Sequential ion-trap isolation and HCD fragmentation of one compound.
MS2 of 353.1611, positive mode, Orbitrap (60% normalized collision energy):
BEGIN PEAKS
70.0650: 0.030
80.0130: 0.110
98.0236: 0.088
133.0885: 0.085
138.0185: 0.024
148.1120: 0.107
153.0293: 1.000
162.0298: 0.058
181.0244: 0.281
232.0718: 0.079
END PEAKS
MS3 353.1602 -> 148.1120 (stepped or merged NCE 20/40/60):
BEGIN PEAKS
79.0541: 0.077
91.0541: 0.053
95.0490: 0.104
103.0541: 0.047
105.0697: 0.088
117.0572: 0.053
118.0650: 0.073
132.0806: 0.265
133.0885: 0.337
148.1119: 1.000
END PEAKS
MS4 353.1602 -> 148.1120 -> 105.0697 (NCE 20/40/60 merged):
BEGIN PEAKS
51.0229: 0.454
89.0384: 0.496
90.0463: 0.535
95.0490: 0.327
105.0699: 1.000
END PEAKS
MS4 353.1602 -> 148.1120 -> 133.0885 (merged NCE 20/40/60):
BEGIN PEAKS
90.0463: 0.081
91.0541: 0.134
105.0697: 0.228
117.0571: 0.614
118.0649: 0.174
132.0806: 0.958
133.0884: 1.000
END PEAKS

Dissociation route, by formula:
C19H21N4O3+ -(C9H7N3O3)-> C10H14N+ -(C2H5N)-> C8H9+
C19H21N4O3+ -(C9H7N3O3)-> C10H14N+ -(CH3)-> C9H11N+
{"adduct": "[M+H]+", "formula": "C19H20N4O3", "smiles": "Cc1cccc(N2CCN(C(=O)c3ccc4oc(=O)[nH]c4n3)CC2)c1C"}
